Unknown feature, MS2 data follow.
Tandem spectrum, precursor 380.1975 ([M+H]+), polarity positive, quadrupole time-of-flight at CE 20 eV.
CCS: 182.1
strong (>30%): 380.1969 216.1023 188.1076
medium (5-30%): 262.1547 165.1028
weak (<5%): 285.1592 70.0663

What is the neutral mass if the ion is [M+H]+? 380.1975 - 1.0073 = 379.1902 Da.
59 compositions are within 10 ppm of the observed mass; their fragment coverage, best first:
C15H25N9OS -0.1 ppm, 100%
C19H26FN3O4 -1.3 ppm, 100%
C22H25N3O3 +1.7 ppm, 100%
C17H26ClN7O +3.9 ppm, 100%
C16H26N7O2P +4.4 ppm, 100%
Candidate C22H25N3O3 preferred (+1.7 ppm, RDBE 12); candidates such as C15H25N9OS achieve the same coverage only with more heteroatom kinds.
Peak-by-peak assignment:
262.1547 C14H20N3O2+, loss of C8H6O
216.1023 C13H14NO2+, loss of C9H12N2O
188.1076 C12H14NO+, loss of C10H12N2O2
165.1028 C9H13N2O+, loss of C13H13NO2
70.0663 C4H8N+, loss of C18H18N2O3; pyrrolinium (proline/pyrrolidine immonium)
Interpreted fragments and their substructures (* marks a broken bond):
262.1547 *N1CCCC1C(=O)N1CCC(Oc2ccccn2)C1
216.1023 *C(=O)C1CCCN1C(=O)Cc1ccccc1
188.1076 *C1CCCN1C(=O)Cc1ccccc1
165.1028 *N1CCC(Oc2ccccn2)C1
We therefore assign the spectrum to O=C(C1CCCN1C(=O)Cc1ccccc1)N1CCC(Oc2ccccn2)C1, a compound of formula C22H25N3O3.
